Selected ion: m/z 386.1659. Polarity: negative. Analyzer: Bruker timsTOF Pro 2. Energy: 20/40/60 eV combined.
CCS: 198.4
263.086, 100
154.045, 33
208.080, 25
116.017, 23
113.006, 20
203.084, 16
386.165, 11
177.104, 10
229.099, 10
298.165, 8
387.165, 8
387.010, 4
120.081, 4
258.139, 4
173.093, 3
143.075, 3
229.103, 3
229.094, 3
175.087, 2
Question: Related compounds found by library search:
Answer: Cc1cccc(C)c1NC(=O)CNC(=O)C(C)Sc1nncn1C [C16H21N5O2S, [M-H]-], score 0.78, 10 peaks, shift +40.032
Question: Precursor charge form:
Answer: [M-H]-
Question: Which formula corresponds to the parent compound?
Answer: C19H25N5O2S
Question: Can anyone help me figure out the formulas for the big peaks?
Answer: 263.086 C13H15N2O2S-, 154.045 C6H8N3S-, 116.017 C4H6NOS-
Question: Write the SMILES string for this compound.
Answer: C=CCn1c(C)nnc1SC(C)C(=O)NCC(=O)Nc1c(C)cccc1C
